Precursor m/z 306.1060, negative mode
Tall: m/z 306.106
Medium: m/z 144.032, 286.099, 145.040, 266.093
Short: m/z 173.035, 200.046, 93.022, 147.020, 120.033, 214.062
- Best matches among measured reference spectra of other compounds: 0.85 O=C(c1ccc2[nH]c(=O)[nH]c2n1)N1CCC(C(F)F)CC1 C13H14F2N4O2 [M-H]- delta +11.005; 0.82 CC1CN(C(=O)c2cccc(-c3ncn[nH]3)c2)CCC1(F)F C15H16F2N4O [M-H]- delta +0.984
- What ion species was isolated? [M-H]-
- Composition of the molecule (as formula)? C15H15F2N3O2
- Fragment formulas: 286.099 C15H13FN3O2-; 145.040 C8H5N2O-; 144.032 C8H4N2O-
- What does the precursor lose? FH (hydrogen fluoride) to 286.099
- Structural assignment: O=C(c1ccc2c(=O)[nH]cnc2c1)N1CCC(C(F)F)CC1
- Instrument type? Orbitrap ID-X
- Energy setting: NCE 20/60 merged
